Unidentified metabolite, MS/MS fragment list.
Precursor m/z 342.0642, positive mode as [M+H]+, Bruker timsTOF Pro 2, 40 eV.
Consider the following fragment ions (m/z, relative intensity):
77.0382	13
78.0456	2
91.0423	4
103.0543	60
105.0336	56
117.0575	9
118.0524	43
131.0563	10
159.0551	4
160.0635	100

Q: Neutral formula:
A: C17H12ClN3O3
Q: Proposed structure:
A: COc1cc(C#N)cc(Cl)c1OCc1nnc(-c2ccccc2)o1
